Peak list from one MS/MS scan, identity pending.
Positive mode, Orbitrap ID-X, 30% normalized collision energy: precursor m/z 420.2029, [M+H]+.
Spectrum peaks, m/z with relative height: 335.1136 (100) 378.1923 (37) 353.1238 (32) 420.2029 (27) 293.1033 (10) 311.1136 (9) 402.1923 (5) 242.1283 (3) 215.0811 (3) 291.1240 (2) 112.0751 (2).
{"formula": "C23H25N5O3", "smiles": "CC(=O)Nc1ccc(NC(=O)Cn2nc(C(=O)N3CCCCC3)c3ccccc32)cc1", "name": "N-(4-ACETAMIDOPHENYL)-2-[3-(PIPERIDINE-1-CARBONYL)-1H-INDAZOL-1-YL]ACETAMIDE"}
